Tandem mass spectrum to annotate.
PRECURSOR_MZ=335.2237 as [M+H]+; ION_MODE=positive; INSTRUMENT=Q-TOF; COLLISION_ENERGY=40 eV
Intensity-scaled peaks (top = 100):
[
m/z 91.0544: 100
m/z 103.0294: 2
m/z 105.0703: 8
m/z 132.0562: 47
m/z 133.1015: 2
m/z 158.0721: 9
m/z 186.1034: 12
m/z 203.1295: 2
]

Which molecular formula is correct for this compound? C21H26N4
Structure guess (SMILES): CC(NC1CCN(c2ccc(C#N)cn2)CC1)C(C)c1ccccc1
